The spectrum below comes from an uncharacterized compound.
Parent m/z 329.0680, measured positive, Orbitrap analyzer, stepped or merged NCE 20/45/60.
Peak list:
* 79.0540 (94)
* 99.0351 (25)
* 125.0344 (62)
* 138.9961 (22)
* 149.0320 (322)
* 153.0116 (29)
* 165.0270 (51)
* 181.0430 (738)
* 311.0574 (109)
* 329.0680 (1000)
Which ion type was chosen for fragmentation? [M+H]+
State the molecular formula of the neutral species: C13H11F3N4OS
Canonical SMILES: N(C(=O)c1nccc(C(F)(F)F)n1)c1nc2c(s1)CCCC2
Exam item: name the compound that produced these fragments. N-(4,5,6,7-tetrahydro-1,3-benzothiazol-2-yl)-4-(trifluoromethyl)pyrimidine-2-carboxamide
